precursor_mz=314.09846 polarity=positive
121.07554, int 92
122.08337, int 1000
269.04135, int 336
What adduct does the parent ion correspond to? [M+H]+. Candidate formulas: C18H13F2NO2 (-0.8 ppm), C13H19N3O2S2 (-2.2 ppm), C9H16FN3O8 (-3.1 ppm), C13H11N7O3 (-3.7 ppm); 27 CHNOPSFCl formulas within 5 ppm. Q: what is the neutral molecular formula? C13H19N3O2S2. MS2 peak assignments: 269.04135 C11H13N2O2S2+, 122.08337 C7H10N2+, 121.07554 C7H9N2+. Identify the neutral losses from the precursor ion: C2H7N (dimethylamine or ethylamine) to 269.04135. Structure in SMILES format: CN(C)C(CNS(=O)(=O)c1cccs1)c1cccn1C. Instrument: Orbitrap ID-X. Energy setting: 20% (normalized).
